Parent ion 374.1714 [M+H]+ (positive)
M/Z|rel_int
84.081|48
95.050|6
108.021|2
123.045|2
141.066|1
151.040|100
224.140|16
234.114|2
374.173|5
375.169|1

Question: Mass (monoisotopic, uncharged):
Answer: 373.1638
Question: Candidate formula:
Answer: C19H23N3O5
Question: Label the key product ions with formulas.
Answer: 224.140 C11H18N3O2+; 151.040 C8H7O3+; 95.050 C6H7O+; 84.081 C5H10N+
Question: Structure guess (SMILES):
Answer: COc1ccc(C(=O)N2CCCCC2c2nnc(C3CCCO3)o2)c(O)c1
Question: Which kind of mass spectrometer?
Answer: Bruker timsTOF Pro 2
Question: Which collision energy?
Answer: stepped 20/40/60 eV
Question: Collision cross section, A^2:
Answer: 191.4
